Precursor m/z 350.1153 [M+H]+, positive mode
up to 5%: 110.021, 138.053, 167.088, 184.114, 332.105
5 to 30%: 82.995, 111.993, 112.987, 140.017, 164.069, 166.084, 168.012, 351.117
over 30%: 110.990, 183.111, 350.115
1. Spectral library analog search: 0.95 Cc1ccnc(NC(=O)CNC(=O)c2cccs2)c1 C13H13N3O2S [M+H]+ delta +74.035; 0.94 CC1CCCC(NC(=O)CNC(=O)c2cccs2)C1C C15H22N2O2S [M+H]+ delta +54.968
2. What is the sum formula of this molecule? C14H18F3N3O2S
3. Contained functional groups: amide; tertiary amine; pyrrolidine; thiophene; trifluoromethyl
4. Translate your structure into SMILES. O=C(CNC(=O)c1ccsc1)NCC1CCN(CC(F)(F)F)C1
5. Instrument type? Bruker timsTOF Pro 2
6. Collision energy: stepped 20/40/60 eV
7. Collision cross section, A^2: 167.9
